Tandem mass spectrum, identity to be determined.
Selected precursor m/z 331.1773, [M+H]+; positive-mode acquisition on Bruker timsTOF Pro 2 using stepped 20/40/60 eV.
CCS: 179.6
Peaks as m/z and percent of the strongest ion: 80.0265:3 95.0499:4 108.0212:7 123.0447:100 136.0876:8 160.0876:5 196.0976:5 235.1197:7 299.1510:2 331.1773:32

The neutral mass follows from [M+H]+ as 331.1773 - 1.0073 = 330.1700 Da.
Entry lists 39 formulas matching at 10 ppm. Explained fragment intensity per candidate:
C10H22N10OS +0.4 ppm, 100%
C14H23FN4O4 -0.9 ppm, 100%
C15H27N2O4P -2.5 ppm, 100%
C17H22N4O3 +2.5 ppm, 100%
C16H27ClN2O3 -3.0 ppm, 100%
Tied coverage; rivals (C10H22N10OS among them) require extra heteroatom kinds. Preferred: C17H22N4O3, +2.5 ppm, RDBE 9.
Fragment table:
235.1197 C11H15N4O2+, loss of C6H8O
196.0976 C10H14NO3+, loss of C7H9N3
160.0876 C9H10N3+, loss of C8H13NO3
136.0876 C7H10N3+, loss of C10H13NO3
123.0447 C7H7O2+, loss of C10H16N4O
Structure: CCc1occc1C(=O)N1CC(OC)CC1c1nc(C2CC2)n[nH]1 (C17H22N4O3).
